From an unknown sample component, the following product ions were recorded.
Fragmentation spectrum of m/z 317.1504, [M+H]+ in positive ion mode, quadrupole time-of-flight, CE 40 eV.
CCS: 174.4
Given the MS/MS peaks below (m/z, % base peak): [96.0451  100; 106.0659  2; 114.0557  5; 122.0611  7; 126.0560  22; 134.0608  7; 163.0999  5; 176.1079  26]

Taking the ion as [M+H]+, the neutral mass is 317.1504 - 1.0073 = 316.1431 Da.
My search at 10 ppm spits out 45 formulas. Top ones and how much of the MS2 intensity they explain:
C10H20N8O2S +0.4 ppm, 100%
C14H21FN2O5 -1.0 ppm, 100%
C17H20N2O4 +2.6 ppm, 100%
C12H21ClN6O2 +5.3 ppm, 100%
Fragment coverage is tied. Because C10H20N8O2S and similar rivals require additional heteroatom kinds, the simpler C17H20N2O4 is chosen (+2.6 ppm; RDBE 9).
So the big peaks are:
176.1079 C11H14NO+, loss of C6H7NO3
163.0999 C10H13NO+, loss of C7H8NO3
134.0608 C8H8NO+, loss of C9H13NO3
126.0560 C6H8NO2+, loss of C11H13NO2
122.0611 C7H8NO+, loss of C10H13NO3
114.0557 C5H8NO2+, loss of C12H13NO2
96.0451 C5H6NO+, loss of C12H15NO3
Pieces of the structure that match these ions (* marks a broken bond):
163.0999 *N1CC(CC)Oc2ccccc21
134.0608 *C1CN(*)c2ccccc2O1
126.0560 *COCc1cc(C)on1
114.0557 *OCc1cc(C)on1
Structure: CCC1CN(C(=O)COCc2cc(C)on2)c2ccccc2O1 (C17H20N2O4).
